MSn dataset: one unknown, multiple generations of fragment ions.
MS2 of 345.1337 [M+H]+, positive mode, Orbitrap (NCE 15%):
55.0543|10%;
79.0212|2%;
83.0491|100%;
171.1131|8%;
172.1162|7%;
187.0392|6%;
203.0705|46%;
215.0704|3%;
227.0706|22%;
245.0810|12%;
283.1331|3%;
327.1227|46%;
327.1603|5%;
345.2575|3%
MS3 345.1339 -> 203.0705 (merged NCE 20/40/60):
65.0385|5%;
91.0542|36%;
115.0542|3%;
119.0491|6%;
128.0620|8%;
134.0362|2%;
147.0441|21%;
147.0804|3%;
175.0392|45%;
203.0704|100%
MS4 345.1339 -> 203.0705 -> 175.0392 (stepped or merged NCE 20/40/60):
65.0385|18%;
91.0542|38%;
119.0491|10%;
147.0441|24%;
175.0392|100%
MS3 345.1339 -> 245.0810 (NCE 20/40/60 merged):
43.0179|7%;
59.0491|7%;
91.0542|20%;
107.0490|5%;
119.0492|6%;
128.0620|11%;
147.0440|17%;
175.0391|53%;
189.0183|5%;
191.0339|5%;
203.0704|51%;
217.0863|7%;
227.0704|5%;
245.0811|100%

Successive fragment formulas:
C19H21O6+ -(C7H10O3)-> C12H11O3+ -(C2H4)-> C10H7O3+
C19H21O6+ -(C5H8O2)-> C14H13O4+
1. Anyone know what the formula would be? C19H20O6
2. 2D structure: CC=C(C)C(=O)OC1c2c(ccc3ccc(=O)oc23)OC(C)(C)C1O
3. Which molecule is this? Qianhucoumarin A
4. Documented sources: Peucedanum japonicum
